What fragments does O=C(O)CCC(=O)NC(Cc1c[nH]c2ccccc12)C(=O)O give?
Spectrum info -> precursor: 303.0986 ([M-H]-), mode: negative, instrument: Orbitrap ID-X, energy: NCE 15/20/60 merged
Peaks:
41.998 7
72.008 3
72.045 10
74.024 16
84.008 4
98.024 38
112.039 5
116.050 38
142.065 15
156.029 5
159.092 2
186.055 10
195.091 10
197.107 9
203.081 100
223.086 13
241.097 16
285.086 83
303.097 10
